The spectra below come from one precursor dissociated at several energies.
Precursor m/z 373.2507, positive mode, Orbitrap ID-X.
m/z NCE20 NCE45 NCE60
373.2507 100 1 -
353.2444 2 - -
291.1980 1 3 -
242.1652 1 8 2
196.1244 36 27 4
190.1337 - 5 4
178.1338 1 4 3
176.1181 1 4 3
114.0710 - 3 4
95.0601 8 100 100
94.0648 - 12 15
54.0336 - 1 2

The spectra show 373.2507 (C20H30FN6+) as the strongest signal at low energy, with 95.0601 (C5H7N2+) taking its place at high energy.
Adduct: [M+H]+
Fragments: 196.1244 C10H15FN3+; 95.0601 C5H7N2+; 94.0648 C6H8N+
Formula: C20H29FN6
Smiles: c1cn(C)c(CN2CC(F)CC2CN(C)c2nc(C)nc3c2CCCC3)n1
